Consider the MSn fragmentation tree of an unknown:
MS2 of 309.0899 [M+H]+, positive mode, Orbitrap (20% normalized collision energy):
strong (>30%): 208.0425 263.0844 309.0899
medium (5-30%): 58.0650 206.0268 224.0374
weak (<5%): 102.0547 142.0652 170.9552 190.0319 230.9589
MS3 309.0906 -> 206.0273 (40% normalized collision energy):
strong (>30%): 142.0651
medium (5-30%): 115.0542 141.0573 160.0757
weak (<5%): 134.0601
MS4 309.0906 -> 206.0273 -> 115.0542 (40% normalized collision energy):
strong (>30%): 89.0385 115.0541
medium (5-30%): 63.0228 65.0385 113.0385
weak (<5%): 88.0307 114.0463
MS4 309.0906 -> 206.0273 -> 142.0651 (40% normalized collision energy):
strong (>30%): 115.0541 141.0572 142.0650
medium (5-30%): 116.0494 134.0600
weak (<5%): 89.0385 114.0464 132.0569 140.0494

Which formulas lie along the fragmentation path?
C14H17N2O4S+ -(C4H9NO2)-> C10H8NO2S+ -(O2S)-> C10H8N+
1. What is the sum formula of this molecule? C14H16N2O4S
2. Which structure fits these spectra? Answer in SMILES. Cc1cc(S(=O)(=O)N(C)C(C)C(=O)O)c2ncccc2c1
